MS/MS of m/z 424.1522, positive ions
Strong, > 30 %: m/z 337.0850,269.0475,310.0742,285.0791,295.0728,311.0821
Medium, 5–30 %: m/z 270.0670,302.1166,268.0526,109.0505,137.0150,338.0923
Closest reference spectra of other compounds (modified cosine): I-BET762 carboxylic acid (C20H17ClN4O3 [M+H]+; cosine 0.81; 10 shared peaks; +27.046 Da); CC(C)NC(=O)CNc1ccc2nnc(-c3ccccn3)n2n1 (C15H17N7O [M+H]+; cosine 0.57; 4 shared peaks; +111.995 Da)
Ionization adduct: [M+H]+
Theoretical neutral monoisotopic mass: 423.1462
Which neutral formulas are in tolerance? C14H25F4N3O5S (-0.4 ppm), C18H20F3N7S (-0.9 ppm), C22H22ClN5O2 (-3.0 ppm), C13H23F2N9OS2 (+3.4 ppm); 88 CHNOPSFCl formulas within 5 ppm
Give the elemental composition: C22H22ClN5O2
Give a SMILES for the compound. CCNC(=O)CC1N=C(c2ccc(Cl)cc2)c2cc(OC)ccc2-n2c(C)nnc21
Instrument: Orbitrap ID-X
Collision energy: NCE 60%
